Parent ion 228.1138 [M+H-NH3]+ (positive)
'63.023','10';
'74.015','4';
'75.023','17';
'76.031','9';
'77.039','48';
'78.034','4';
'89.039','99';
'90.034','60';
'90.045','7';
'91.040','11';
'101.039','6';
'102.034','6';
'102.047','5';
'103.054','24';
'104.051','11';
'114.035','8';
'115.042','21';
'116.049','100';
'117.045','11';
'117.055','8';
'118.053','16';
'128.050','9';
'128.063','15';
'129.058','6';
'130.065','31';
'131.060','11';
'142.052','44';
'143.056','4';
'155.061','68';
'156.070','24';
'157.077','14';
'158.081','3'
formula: C13H16N4O
fragments: 155.061 C10H7N2+; 116.049 C8H6N+; 89.039 C7H5+
diagnostic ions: 77.039 = phenyl
rdbe: 8
smiles: Cc1ccn(-c2cccc(C(=O)NCCN)c2)n1
name: N-(2-aminoethyl)-3-(3-methyl-1H-pyrazol-1-yl)benzamide
instrument: Bruker timsTOF Pro 2
collision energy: 60 eV
ccs: 153.9
